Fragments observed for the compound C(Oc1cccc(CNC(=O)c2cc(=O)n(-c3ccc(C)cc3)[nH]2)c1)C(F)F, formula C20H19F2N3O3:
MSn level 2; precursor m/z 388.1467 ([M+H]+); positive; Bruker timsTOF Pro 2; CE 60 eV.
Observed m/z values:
77.039 (36%) [C6H5+]  78.047 (15%)  79.055 (36%) [C6H7+]  91.055 (77%)  103.055 (13%)  106.066 (13%) [C7H8N+]  107.050 (45%) [C7H7O+]  118.066 (13%) [C8H8N+]  130.066 (16%)  146.060 (28%) [C9H8NO+]  171.062 (100%) [C9H9F2O+]  201.066 (48%) [C11H9N2O2+]
